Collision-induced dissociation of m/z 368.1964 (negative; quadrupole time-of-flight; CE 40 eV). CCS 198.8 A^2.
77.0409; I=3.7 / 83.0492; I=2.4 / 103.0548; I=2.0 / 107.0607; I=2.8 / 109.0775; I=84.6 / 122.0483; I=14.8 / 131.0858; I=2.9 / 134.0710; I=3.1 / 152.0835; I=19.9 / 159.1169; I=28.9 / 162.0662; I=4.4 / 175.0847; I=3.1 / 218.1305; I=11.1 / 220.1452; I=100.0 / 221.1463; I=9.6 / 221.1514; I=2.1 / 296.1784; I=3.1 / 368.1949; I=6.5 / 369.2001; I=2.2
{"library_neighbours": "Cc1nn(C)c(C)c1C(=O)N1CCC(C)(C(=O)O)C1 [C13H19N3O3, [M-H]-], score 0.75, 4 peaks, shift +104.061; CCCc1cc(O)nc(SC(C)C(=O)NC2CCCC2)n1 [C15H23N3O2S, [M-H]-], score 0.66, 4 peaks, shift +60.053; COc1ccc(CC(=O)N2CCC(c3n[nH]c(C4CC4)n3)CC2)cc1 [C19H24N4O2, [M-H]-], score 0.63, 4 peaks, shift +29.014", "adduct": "[M-H]-", "formula": "C21H27N3O3", "precursor_ion": "C21H26N3O3-", "fragments": "220.1452 C12H18N3O-, 159.1169 C12H15-, 152.0835 C7H10N3O-, 122.0483 C6H6N2O-, 109.0775 C6H9N2-", "rdbe": "10", "smiles": "Cc1nn(C)c(C)c1C(=O)N1CCC(C(CC(=O)O)c2ccccc2)CC1"}
